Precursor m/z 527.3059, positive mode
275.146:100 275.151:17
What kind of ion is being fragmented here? [2M+Na]+. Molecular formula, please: C12H20N4O2. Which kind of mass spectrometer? Bruker timsTOF Pro 2. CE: 20 eV.
